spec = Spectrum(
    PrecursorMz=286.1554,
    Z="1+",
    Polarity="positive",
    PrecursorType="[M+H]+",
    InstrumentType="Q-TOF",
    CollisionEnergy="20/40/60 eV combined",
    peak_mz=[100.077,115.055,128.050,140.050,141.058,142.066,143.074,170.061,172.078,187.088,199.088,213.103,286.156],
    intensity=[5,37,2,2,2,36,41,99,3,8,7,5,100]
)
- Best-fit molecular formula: C16H19N3O2
- Annotated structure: C1COC(CNC(=O)c2ccc3nc(C)ccc3c2)CN1
